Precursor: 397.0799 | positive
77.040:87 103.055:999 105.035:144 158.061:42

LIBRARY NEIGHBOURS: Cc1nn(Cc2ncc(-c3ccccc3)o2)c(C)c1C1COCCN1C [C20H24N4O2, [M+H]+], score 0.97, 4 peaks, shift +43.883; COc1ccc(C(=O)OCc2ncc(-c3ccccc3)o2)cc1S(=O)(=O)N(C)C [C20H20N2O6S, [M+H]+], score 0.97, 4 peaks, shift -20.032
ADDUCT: [M+H]+
NEUTRAL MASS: 396.0715
CANDIDATE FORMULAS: C11H21FO12S (-2.9 ppm), C19H16N4O2S2 (+2.9 ppm), C16H12ClF3N6O (+3.3 ppm); 224 CHNOPSFCl formulas within 10 ppm
FORMULA: C19H16N4O2S2
FRAGMENTS: 158.061 C10H8NO+, 105.035 C7H5O+, 77.040 C6H5+
SMILES: COc1cccc(Nc2nnc(SCc3ncc(-c4ccccc4)o3)s2)c1
INSTRUMENT: Bruker timsTOF Pro 2
COLLISION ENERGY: 60 eV
CCS: 201.0
